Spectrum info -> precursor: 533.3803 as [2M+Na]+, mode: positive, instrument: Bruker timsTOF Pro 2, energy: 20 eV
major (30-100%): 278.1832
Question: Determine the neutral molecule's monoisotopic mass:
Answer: 255.1947
Question: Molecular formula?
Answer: C13H25N3O2
Question: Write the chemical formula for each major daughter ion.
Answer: 278.1832 C13H25N3NaO2+
